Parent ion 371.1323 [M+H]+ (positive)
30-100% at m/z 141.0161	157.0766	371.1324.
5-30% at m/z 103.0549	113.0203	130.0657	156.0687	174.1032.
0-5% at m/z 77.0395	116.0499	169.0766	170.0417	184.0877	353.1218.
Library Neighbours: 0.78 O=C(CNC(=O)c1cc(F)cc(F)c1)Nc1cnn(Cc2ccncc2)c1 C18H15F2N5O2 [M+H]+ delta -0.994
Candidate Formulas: C19H16F2N4O2 (+2.4 ppm), C11H20F6N4OS (-3.2 ppm), C17H22O9 (-3.7 ppm), C10H22N6O7S (-5.5 ppm), C18H24Cl2N2O2 (+9.6 ppm); 119 CHNOPSFCl formulas within 10 ppm
Formula: C19H16F2N4O2
Fragments: 156.0687 C10H8N2+, 141.0161 C7H3F2O+, 113.0203 C6H3F2+
Smiles: O=C(CNC(=O)c1ccc(F)c(F)c1)NCc1ccccc1-n1ccnc1
Instrument: Bruker timsTOF Pro 2
Collision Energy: 20/40/60 eV combined
Ccs: 182.7
